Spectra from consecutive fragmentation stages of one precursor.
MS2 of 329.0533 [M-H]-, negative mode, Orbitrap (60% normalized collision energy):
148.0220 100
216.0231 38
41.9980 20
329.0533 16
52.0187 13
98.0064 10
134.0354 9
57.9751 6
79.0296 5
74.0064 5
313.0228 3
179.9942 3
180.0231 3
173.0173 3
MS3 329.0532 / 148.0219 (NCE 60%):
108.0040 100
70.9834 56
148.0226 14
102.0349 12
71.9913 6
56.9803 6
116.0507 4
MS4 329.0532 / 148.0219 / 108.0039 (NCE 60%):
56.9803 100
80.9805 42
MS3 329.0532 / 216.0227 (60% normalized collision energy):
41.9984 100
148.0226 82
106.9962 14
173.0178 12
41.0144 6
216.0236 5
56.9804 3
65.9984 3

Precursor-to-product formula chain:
C15H13N4OS2-, minus C7H7N3OS gives C8H6NS-, minus C2H2N gives C6H4S-
{"formula": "C15H14N4OS2", "smiles": "Cc1nc2ccc(C(=O)Nc3c4c(nn3C)CSC4)cc2s1", "name": "2-methyl-N-(2-methyl-2,6-dihydro-4H-thieno[3,4-c]pyrazol-3-yl)-1,3-benzothiazole-6-carboxamide"}
